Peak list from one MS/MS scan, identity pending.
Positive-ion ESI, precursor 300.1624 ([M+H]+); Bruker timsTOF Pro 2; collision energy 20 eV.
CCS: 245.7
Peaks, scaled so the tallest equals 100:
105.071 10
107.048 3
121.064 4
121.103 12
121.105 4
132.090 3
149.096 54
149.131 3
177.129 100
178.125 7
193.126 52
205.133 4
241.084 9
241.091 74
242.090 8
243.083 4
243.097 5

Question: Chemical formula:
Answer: C15H25NO3S
Question: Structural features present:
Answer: sulfonamide, benzene ring
Question: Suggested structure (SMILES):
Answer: CCOc1cc(C)c(S(=O)(=O)NC(C)C)cc1C(C)C
